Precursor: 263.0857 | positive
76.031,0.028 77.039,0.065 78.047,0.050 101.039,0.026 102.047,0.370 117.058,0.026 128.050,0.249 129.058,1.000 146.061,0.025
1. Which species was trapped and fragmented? [M+H]+
2. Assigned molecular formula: C13H14N2O2S
3. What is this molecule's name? 5-(pyrrolidine-1-sulfonyl)quinoline
4. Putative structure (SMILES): O=S(=O)(c1cccc2ncccc12)N1CCCC1
5. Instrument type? Bruker timsTOF Pro 2
6. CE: 60 eV
7. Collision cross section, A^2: 158.0
